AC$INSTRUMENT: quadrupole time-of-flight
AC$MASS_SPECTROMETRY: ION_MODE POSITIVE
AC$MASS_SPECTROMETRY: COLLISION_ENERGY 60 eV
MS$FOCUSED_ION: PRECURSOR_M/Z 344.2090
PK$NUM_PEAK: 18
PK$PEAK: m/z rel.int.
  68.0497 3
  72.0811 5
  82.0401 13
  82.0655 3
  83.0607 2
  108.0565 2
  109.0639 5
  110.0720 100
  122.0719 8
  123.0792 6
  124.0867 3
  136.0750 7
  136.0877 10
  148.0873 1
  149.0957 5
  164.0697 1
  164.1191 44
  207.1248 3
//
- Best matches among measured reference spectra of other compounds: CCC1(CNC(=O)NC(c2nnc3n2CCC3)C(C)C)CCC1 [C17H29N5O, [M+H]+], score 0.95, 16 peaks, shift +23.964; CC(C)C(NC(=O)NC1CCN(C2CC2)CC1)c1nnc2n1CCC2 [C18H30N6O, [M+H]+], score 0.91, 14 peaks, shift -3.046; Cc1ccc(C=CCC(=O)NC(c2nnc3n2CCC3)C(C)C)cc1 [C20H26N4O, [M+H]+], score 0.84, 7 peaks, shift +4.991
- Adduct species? [M+H]+
- Which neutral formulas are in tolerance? C9H27FN9O2P (+2.3 ppm), C18H25N5O2 (+2.6 ppm), C13H31FN3O4P (-5.5 ppm), C15H26F5N3 (-8.6 ppm), C12H30ClN5O4 (+9.0 ppm); 28 CHNOPSFCl formulas within 10 ppm
- Identify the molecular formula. C18H25N5O2
- Parent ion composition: C18H26N5O2+
- Main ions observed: 164.1191 C9H14N3+, 110.0720 C5H8N3+, 82.0401 C3H4N3+
- SMILES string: CC(C)C(NC(=O)NCCOc1ccccc1)c1nnc2n1CCC2
